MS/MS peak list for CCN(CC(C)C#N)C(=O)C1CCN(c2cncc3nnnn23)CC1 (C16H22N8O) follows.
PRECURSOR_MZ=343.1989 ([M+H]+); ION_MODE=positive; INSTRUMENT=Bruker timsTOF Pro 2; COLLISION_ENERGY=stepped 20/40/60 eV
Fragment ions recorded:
m/z = 111.056 h = 9 ann = C5H7N2O+ / m/z = 121.051 h = 10 / m/z = 133.076 h = 13 ann = C8H9N2+ / m/z = 148.087 h = 30 / m/z = 175.098 h = 87 /
m/z = 203.093 h = 100 / m/z = 207.149 h = 11 ann = C12H19N2O+ / m/z = 343.200 h = 10 ann = C16H23N8O+
